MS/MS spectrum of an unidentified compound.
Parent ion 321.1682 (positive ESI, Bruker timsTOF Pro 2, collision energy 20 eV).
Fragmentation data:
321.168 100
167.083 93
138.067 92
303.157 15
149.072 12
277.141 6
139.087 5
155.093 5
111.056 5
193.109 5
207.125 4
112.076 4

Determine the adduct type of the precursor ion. [M+H]+. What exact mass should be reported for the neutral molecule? 320.1597. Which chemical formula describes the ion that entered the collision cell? C14H21N6O3+. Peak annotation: 303.157 C14H19N6O2+, 277.141 C12H17N6O2+, 167.083 C8H11N2O2+, 155.093 C6H11N4O+, 149.072 C8H9N2O+, 139.087 C7H11N2O+, 138.067 C6H8N3O+, 111.056 C5H7N2O+. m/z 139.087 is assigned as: C7H11N2O+. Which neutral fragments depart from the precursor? H2O (water) to 303.157. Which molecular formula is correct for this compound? C14H20N6O3. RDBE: 8. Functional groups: amide; pyrazole. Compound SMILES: CCn1nc(C)c(C(=O)NC2COCC2Oc2cnn(C)c2)n1.
